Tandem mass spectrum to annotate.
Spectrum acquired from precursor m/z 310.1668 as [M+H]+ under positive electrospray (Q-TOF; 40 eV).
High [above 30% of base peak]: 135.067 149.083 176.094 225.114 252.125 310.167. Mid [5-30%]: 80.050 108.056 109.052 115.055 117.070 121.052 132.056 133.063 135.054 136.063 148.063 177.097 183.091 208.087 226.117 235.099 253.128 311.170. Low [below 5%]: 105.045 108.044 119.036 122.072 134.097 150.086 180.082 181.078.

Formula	C17H19N5O
Smiles	Cc1ccccc1C1CN(c2ncnc3[nH]ncc23)C(C)CO1
